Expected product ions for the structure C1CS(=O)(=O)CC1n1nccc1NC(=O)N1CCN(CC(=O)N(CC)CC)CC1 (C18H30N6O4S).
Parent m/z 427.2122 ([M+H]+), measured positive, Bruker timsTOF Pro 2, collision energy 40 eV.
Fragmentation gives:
99.092	100	C5H11N2+
110.036	17	C4H4N3O+
119.017	24	C4H7O2S+
125.072	4	C6H9N2O+
200.177	58	C10H22N3O+
228.044	86
326.129	45	C13H20N5O3S+
